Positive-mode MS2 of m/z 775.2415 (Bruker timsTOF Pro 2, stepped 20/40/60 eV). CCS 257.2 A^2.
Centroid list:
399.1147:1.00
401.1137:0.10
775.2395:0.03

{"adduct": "[2M+Na]+", "neutral_mass": "376.1257", "formula": "C19H21FN2O3S"}
